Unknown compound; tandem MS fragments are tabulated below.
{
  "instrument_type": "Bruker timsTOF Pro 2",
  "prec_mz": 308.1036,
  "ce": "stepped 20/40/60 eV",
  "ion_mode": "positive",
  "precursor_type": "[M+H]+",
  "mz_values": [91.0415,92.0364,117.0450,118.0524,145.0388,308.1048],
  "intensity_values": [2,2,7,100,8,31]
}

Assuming [M+H]+, subtracting the adduct gives 308.1036 - 1.0073 = 307.0963 Da for the neutral.
47 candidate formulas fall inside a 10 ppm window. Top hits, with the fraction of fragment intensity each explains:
C10H13N9OS -0.2 ppm, 100%
C14H14FN3O4 -1.7 ppm, 100%
C17H13N3O3 +2.1 ppm, 100%
C12H14ClN7O +4.8 ppm, 100%
C15H10FN7 -6.0 ppm, 100%
Coverage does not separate C17H13N3O3 from C15H10FN7; the formula is C17H13N3O3 (+2.1 ppm, RDBE 13).
Fragment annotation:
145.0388 C8H5N2O+, loss of C9H9NO2
118.0524 C7H6N2+, loss of C10H8NO3
117.0450 C7H5N2+, loss of C10H9NO3
Proposed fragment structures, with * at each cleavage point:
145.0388 *C(=O)c1ccn2ccnc2c1
118.0524 *c1ccn2ccnc2c1
117.0450 *c1ccn2ccnc2c1
Hence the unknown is C(=O)(Oc1ccc2c(c1)NC(=O)CC2)c1ccn2ccnc2c1, corresponding to C17H13N3O3.
